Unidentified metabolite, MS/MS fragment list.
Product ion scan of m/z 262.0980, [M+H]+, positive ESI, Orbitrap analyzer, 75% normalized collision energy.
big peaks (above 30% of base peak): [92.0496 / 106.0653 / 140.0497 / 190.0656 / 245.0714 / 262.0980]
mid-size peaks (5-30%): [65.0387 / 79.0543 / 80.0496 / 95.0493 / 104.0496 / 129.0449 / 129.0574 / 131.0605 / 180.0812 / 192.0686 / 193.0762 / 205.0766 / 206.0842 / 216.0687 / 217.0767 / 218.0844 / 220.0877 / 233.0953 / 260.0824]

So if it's [M+H]+, the molecule itself is 262.0980 - 1.0073 = 261.0907 Da.
Candidate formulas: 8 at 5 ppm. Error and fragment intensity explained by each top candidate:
C8H13ClFN7 +0.9 ppm, 55%
C16H11N3O +2.0 ppm, 100%
C13H12FN3O2 -2.4 ppm, 47%
C8H12F5N3O +2.6 ppm, 56%
C8H15N5O3S +4.5 ppm, 71%
The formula C16H11N3O best accounts for the observed fragments, at +2.0 ppm and RDBE 13.
Fragment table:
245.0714 C16H9N2O+, loss of ammonia (H3N)
233.0953 C15H11N3+, loss of CHO
218.0844 C15H10N2+, loss of CH2NO
217.0767 C15H9N2+, loss of CH3NO
216.0687 C15H8N2+, loss of CH4NO
Fragmentation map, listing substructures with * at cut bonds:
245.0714 *c1ccc2nc3c4ccccc4c(=N)cc-3oc2c1
The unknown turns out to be 9-amino-5-imino-5h-benzo[a]phenoxazine; its formula is C16H11N3O and its SMILES is N=c1cc2oc3cc(N)ccc3nc-2c2ccccc12.
What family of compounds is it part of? Organoheterocyclic compounds > Benzoxazines > Phenoxazines
